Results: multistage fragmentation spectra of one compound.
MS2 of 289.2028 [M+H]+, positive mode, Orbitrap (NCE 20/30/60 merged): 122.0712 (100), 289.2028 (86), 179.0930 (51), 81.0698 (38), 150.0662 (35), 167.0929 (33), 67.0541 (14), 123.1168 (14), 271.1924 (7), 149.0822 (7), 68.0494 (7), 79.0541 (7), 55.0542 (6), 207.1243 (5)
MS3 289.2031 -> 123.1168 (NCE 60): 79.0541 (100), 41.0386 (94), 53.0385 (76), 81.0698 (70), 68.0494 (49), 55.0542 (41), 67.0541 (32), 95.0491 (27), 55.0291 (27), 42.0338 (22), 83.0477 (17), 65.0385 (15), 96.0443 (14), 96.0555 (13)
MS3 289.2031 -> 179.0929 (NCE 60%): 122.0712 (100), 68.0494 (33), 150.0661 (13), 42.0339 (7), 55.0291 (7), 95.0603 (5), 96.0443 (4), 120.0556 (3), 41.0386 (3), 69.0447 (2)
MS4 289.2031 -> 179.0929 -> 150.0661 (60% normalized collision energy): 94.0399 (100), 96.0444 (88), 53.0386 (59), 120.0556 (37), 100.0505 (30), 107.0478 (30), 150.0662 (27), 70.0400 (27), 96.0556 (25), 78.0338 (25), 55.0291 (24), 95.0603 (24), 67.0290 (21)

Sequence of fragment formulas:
C16H25N4O+ -(C7H10N4O)-> C9H15+
C16H25N4O+ -(C8H14)-> C8H11N4O+ -(CH3N)-> C7H8N3O+
Question: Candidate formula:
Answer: C16H24N4O
Question: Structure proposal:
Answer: O=C(NC1CC1C1CCCCC1)C1CCCn2ncnc21
